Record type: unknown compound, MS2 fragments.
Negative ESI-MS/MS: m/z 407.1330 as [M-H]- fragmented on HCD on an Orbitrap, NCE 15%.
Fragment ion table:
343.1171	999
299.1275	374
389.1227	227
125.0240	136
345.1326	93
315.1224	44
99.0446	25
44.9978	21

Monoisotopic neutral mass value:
408.1420
Formula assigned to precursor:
C20H23O9-
Main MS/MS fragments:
389.1227 C20H21O8-; 345.1326 C19H21O6-; 343.1171 C19H19O6-; 299.1275 C18H19O4-; 125.0240 C6H5O3-
Give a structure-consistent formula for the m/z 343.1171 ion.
C19H19O6-
What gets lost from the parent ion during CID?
H2O (water) to 389.1227
Formula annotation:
C20H24O9
Note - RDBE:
9
Based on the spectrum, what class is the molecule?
Terpene lactones
What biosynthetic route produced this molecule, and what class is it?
Terpenoids; Triterpenoids
Substructure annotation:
lactone, ketone, alcohol
Library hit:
Eurycomanone
Report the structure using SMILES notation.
OC1C(=O)C=C(C)C2CC3OC(=O)C(O)C4(O)C(=C)C(O)C5(O)OCC34C5C12C
Q: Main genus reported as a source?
Eurycoma
